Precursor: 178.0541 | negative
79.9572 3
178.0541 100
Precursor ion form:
[M-H]-
What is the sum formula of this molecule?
C6H13NO3S
Proposed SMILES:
O=S(=O)(O)NC1CCCCC1
What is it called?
Cyclamic acid
MS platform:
Orbitrap ID-X
Which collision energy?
20% (normalized)
